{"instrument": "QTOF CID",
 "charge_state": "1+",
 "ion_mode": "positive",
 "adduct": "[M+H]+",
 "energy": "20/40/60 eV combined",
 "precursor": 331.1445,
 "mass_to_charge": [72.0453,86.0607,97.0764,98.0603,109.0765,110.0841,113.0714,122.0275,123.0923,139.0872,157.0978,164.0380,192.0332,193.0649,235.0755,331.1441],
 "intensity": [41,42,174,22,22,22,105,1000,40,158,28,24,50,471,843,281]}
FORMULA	C13H22N4O4S
SMILES	Cc1n[nH]c(C)c1C1COCCN1C(=O)CN(C)S(C)(=O)=O
